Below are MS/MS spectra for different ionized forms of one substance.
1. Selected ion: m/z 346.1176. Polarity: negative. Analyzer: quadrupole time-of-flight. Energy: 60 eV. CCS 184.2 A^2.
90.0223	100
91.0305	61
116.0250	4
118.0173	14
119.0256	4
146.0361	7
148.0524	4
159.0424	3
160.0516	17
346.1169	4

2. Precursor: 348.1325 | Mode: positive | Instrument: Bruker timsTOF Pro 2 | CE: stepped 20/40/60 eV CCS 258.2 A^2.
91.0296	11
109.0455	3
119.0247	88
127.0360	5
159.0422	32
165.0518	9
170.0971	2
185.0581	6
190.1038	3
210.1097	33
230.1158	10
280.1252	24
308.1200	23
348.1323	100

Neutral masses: 347.1249 from 346.1176 as [M-H]-; 347.1252 from 348.1325 as [M+H]+.
1. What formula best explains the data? C18H16F3N3O
2. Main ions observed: from the [M+H]+ precursor, 308.1200 C18H15FN3O+; 230.1158 C12H15F3N+; 159.0422 C8H6F3+; 119.0247 C6H3N2O+; 91.0296 C5H3N2+
3. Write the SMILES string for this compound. N#Cc1cc(C(=O)N2CCCC(c3cccc(C(F)(F)F)c3)C2)c[nH]1
